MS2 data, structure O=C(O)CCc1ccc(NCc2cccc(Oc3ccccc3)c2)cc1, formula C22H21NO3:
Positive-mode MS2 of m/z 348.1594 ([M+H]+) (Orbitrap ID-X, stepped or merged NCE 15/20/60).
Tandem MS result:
183.0809 (100)(C13H11O+) 288.1394 (24)(C20H18NO+) 155.0857 (17)(C12H11+) 168.0574 (15)(C12H8O+) 165.0703 (15)(C13H9+) 153.0701 (14)(C12H9+) 154.0780 (6)(C12H10+) 348.1601 (6)(C22H22NO3+)
